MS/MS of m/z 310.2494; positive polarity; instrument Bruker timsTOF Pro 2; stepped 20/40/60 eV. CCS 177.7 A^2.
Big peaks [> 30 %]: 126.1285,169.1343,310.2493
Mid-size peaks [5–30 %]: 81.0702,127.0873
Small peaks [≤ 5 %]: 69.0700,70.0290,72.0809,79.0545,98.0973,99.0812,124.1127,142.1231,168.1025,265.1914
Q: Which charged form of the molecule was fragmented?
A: [M+H]+
Q: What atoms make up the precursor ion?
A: C17H32N3O2+
Q: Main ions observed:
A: 169.1343 C9H17N2O+, 168.1025 C9H14NO2+, 127.0873 C6H11N2O+, 126.1285 C8H16N+, 99.0812 C6H11O+, 81.0702 C6H9+
Q: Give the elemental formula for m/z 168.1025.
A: C9H14NO2+
Q: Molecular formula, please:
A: C17H31N3O2
Q: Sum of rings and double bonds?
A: 4
Q: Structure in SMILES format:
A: CCN1CCC(NC(=O)N2CCOC3(CCCC3)C2)CC1C
